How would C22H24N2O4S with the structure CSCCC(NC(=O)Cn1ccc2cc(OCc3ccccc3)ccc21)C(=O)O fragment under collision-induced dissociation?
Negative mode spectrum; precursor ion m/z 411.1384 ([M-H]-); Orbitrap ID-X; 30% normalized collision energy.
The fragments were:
peakList = [(46.995, 250, "CH3S-"), (131.037, 171, "C8H5NO-"), (144.044, 713, "C9H6NO-"), (145.052, 141, "C9H7NO-"), (147.031, 366), (148.043, 1000, "C5H10NO2S-"), (215.081, 334, "C12H11N2O2-"), (228.089, 62, "C13H12N2O2-"), (272.078, 73, "C14H12N2O4-"), (276.092, 311), (320.082, 168)]
